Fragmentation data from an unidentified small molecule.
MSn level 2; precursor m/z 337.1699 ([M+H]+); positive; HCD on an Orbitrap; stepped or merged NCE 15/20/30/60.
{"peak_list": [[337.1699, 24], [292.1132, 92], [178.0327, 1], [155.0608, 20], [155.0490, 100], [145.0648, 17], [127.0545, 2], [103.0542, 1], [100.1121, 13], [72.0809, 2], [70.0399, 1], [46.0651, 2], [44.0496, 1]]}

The [M+H]+ assignment implies a neutral mass of 337.1699 - 1.0073 = 336.1626 Da.
Formula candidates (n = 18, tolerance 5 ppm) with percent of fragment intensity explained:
C16H24N4O2S +1.9 ppm, 55%
C14H29N2O3PS -3.1 ppm, 53%
C21H21FN2O -3.5 ppm, 91%
C13H23ClF2N6 -4.3 ppm, 84%
Preferred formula C21H21FN2O -- -3.5 ppm, RDBE 12, strongest fragment support.
Fragment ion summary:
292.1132 C19H15FNO+, loss of dimethylamine or ethylamine (C2H7N)
155.0490 C11H7O+, loss of C10H15FN2
Result: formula C21H21FN2O, SMILES CN(C)C(CNC(=O)c1ccc2ccccc2c1)c1ccc(F)cc1
